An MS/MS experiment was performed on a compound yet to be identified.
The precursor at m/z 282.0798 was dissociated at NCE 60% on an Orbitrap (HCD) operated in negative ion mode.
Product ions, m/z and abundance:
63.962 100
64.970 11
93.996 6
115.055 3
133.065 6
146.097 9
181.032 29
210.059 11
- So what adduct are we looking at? [M-H]-
- Proposed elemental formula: C13H17NO4S
- Canonical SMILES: CC(C(=O)O)N(C)S(=O)(=O)c1ccc2c(c1)CCC2
